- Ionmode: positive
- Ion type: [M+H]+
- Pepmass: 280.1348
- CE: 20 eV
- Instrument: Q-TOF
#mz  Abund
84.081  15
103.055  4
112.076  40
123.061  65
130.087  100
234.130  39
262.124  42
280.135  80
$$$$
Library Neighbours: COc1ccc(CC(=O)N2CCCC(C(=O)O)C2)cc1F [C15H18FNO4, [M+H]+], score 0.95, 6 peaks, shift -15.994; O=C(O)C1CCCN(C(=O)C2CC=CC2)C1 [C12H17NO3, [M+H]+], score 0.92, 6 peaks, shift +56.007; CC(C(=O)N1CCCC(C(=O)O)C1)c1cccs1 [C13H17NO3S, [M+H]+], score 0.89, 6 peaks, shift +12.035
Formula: C15H18FNO3
Neutral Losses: H2O (water) to 262.124; CH2O2 (formic acid (or H2O + CO)) to 234.130
Diagnostic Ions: 84.081 = tetrahydropyridinium (piperidine type)
Rdbe: 7
Groups: carboxylic acid; amide; benzene ring; piperidine; aryl fluoride
Name: 1-[2-(3-fluorophenyl)propanoyl]piperidine-3-carboxylic acid
Smiles: CC(C(=O)N1CCCC(C(=O)O)C1)c1cccc(F)c1
